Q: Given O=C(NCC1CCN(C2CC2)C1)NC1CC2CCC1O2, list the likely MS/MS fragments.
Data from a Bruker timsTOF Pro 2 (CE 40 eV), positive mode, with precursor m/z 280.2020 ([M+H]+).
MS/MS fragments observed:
70.0653 7 | 79.0549 4 | 82.0652 4 | 96.0816 4 | 97.0651 3 | 112.1127 5 | 114.0920 3 | 122.0973 16 | 124.1129 12 | 125.0717 16 | 141.1400 3 | 167.1187 100
